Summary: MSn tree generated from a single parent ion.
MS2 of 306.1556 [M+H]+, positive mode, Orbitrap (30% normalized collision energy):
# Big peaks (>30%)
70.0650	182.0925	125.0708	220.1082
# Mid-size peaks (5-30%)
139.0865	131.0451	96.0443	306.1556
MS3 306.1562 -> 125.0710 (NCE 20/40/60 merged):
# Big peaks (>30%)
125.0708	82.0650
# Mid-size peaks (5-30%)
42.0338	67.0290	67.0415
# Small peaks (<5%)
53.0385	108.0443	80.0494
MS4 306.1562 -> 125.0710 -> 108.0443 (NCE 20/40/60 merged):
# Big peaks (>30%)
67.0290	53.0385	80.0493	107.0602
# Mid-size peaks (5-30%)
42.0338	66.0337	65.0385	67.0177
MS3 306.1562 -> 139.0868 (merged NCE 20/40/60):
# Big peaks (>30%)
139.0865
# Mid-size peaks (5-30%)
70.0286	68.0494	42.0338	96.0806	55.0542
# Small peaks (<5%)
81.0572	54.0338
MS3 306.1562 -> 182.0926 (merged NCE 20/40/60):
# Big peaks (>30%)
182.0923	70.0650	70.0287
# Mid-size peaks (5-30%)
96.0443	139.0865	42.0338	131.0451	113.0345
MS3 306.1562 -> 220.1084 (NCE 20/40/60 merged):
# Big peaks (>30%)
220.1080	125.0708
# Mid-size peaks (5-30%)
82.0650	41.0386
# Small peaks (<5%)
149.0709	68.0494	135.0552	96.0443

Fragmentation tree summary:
C14H20N5O3+ -(C8H11N3O2)-> C6H9N2O+ -(H3N)-> C6H6NO+
C14H20N5O3+ -(C7H9N3O2)-> C7H11N2O+
C14H20N5O3+ -(C6H8N2O)-> C8H12N3O2+
C14H20N5O3+ -(C3H6N2O)-> C11H14N3O2+
Which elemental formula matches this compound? C14H19N5O3. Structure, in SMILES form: Cc1cc(C)nc(OC2CCN(C(=O)N3CCNC3=O)C2)n1.
